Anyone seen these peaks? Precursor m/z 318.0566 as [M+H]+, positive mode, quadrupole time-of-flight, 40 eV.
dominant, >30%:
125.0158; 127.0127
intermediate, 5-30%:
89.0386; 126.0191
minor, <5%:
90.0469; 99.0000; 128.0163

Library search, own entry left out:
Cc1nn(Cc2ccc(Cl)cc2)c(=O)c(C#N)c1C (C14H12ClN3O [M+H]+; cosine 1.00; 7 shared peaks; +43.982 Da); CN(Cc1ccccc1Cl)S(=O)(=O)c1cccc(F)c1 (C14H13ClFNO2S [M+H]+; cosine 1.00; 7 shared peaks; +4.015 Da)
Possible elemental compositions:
C10H11N3O9 (-0.6 ppm), C13H16ClNO4S (+1.5 ppm), C11H13ClFN5OS (-6.4 ppm), C9H20NO5PS2 (-8.6 ppm); 74 CHNOPSFCl formulas within 10 ppm
Molecular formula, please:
C13H16ClNO4S
Predicted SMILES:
O=C(CN1CCS(=O)(=O)CC1)OCc1ccccc1Cl
